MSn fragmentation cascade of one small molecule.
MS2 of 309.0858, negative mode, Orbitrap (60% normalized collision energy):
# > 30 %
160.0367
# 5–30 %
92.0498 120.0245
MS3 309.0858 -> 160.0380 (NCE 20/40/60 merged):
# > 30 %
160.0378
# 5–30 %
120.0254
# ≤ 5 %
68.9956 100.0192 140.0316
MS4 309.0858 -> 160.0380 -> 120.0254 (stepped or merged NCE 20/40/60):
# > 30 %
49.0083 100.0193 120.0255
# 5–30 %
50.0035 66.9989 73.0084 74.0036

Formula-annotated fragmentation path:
C15H12F3N2O2- -(C8H7NO2)-> C7H5F3N- -(F2H2)-> C7H3FN-
- Adduct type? [M-H]-
- From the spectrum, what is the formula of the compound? C15H13F3N2O2
- SMILES: O=C(Nc1cccc(C(F)(F)F)c1)OCCc1ccccn1
